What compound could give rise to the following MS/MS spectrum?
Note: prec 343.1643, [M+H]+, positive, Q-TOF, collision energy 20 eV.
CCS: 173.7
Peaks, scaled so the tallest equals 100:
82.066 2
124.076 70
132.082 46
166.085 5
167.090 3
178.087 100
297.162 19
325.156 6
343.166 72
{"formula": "C19H22N2O4", "smiles": "Cc1noc(C)c1C(C)CC(=O)N1CCC(C(=O)O)c2ccccc21"}
